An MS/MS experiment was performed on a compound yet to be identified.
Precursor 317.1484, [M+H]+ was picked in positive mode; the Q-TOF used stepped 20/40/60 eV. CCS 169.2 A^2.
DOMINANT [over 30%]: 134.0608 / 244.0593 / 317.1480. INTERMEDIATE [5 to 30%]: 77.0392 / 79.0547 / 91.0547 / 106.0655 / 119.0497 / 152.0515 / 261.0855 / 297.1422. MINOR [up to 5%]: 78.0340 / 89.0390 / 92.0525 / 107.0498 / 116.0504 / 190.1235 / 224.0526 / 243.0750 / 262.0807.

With [M+H]+ as the ion type, we get M = 317.1484 - 1.0073 = 316.1411.
Taking C15H19F3N2O2 from the 44 candidates at 10 ppm (+4.0 ppm error, RDBE 6).
Fragment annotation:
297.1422 C15H19F2N2O2+, loss of hydrogen fluoride (FH)
261.0855 C11H12F3N2O2+, loss of C4H8
244.0593 C11H9F3NO2+, loss of C4H11N
119.0497 C8H7O+, loss of C7H13F3N2O
106.0655 C7H8N+, loss of C8H12F3NO2
91.0547 C7H7+, loss of C8H13F3N2O2; benzyl/tropylium
79.0547 C6H7+, loss of C9H13F3N2O2
The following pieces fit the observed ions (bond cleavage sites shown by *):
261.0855 *NC(=O)c1cccc(CNC(=O)CC(F)(F)F)c1
244.0593 *C(=O)c1cccc(CNC(=O)CC(F)(F)F)c1
119.0497 *Cc1cccc(C(*)=O)c1
106.0655 *NCc1cccc(*)c1
Structure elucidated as CCC(C)NC(=O)c1cccc(CNC(=O)CC(F)(F)F)c1; its formula is C15H19F3N2O2.
